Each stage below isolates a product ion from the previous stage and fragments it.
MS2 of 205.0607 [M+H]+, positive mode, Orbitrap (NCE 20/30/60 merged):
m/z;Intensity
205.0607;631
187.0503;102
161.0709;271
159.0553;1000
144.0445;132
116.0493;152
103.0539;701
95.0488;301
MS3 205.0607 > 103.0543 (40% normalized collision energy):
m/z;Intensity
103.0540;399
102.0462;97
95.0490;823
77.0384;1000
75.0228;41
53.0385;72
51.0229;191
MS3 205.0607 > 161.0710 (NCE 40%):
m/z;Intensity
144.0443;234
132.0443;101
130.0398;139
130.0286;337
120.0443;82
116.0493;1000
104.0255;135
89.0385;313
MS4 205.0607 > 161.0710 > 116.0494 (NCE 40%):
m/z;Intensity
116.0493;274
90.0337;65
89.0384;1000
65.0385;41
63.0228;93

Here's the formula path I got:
C10H9N2O3+ -(CO2)-> C9H9N2O+ -(CH3NO)-> C8H6N+
Question: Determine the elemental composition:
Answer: C10H8N2O3
Question: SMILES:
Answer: c1cccc2c(=O)[nH]nc(CC(=O)O)c12
